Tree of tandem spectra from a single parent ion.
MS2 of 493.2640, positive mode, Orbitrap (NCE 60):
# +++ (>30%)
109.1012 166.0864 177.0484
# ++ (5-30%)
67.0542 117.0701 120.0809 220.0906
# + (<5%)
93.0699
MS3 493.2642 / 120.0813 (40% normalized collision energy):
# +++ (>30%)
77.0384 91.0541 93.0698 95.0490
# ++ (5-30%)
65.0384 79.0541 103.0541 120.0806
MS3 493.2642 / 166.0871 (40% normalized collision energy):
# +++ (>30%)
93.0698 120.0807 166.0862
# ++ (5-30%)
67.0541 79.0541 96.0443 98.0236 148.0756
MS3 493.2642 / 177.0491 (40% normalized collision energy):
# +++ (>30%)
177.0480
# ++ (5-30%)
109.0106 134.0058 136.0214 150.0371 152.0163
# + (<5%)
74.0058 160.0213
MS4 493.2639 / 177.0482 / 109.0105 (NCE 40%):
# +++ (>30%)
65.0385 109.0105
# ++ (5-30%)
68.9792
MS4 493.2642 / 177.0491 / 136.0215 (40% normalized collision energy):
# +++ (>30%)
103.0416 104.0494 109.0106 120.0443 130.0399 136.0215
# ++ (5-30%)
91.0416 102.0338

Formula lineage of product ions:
C28H37N4O2S+, minus C20H27N3O2S gives C8H10N+
C28H37N4O2S+, minus C19H25N3S gives C9H12NO2+
C28H37N4O2S+, minus C19H28N2O2 gives C9H9N2S+, minus C2H3N gives C7H6NS+
Q: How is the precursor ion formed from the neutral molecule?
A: [M+H]+
Q: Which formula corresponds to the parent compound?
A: C28H36N4O2S
Q: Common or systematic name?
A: Lurasidone
Q: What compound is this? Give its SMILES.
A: c12ccccc1snc2N1CCN(CC2CCCCC2CN2C(=O)C3C4CCC(C4)C3C2=O)CC1
